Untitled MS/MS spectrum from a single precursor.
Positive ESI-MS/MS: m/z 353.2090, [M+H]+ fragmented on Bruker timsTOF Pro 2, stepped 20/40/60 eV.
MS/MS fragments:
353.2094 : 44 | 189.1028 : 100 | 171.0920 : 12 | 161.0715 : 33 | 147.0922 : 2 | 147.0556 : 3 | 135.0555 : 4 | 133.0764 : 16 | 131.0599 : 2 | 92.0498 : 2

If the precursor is [M+H]+, then M = 353.2090 - 1.0073 = 352.2017 Da.
Considering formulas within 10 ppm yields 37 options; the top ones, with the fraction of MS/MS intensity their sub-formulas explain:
C19H24N6O +1.6 ppm, 99%
C16H25FN6O2 -1.6 ppm, 99%
C17H29N4O2P -3.1 ppm, 99%
Fragment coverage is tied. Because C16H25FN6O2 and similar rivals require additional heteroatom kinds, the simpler C19H24N6O is chosen (+1.6 ppm; RDBE 11).
Formulas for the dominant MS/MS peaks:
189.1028 C11H13N2O+, loss of C8H12N4
171.0920 C11H11N2+, loss of C8H14N4O
161.0715 C9H9N2O+, loss of C10H16N4
135.0555 C7H7N2O+, loss of C12H18N4
133.0764 C8H9N2+, loss of C11H16N4O
Annotated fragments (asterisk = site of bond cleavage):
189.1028 *C(=O)c1cccnc1N1CCCCC1
Note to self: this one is O=C(c1cccnc1N1CCCCC1)N1CCN(c2cccnn2)CC1, C19H24N6O.
